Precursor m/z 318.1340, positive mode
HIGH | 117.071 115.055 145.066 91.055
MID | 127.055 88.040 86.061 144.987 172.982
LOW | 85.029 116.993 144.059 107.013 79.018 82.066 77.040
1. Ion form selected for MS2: [M+H]+
2. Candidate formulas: C17H19NO5 (+1.3 ppm), C9H24ClN5O3S (-6.7 ppm), C17H20ClN3O (-8.7 ppm); 45 CHNOPSFCl formulas within 10 ppm
3. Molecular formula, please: C17H19NO5
4. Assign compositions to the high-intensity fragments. 145.066 C10H9O+, 127.055 C10H7+, 117.071 C9H9+, 115.055 C9H7+, 91.055 C7H7+
5. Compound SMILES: CC(C(=O)N1CCOC(CC(=O)O)C1)c1cc2ccccc2o1
6. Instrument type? Bruker timsTOF Pro 2
7. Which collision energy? 60 eV
8. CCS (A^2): 174.7
